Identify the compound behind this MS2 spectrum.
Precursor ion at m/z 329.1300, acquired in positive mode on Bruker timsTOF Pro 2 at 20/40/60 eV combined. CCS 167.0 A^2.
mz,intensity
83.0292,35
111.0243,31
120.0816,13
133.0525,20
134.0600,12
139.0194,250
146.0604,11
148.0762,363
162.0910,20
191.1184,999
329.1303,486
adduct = [M+H]+
neutral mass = 328.1223
precursor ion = C18H18FN2O3+
fragments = 191.1184 C11H15N2O+; 148.0762 C9H10NO+; 139.0194 C7H4FO2+
formula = C18H17FN2O3
rdbe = 11
groups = amide; phenol; benzene ring; pyridine; piperidine; aryl fluoride
name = (1R,9S)-11-(4-fluoro-2-hydroxybenzoyl)-7,11-diazatricyclo[7.3.1.0,2,7]trideca-2,4-dien-6-one
smiles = O=C(c1ccc(F)cc1O)N1CC2CC(C1)c1cccc(=O)n1C2
